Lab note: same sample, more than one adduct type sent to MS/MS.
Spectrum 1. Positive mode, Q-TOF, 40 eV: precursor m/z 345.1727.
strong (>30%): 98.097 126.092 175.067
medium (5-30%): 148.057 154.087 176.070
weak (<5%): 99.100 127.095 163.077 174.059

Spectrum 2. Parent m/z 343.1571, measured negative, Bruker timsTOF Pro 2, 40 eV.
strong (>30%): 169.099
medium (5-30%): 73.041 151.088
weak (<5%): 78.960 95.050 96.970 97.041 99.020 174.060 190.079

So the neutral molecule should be 344.1654 from 345.1727 as [M+H]+, 344.1644 from 343.1571 as [M-H]-.
formula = C18H21FN4O2
fragments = from the [M+H]+ precursor, 175.067 C10H8FN2+; 154.087 C8H12NO2+; 148.057 C9H7FN+; 126.092 C7H12NO+; 98.097 C6H12N+
smiles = O=C(CN1CCCCCC1=O)NC(c1ccc(F)cc1)c1ncc[nH]1
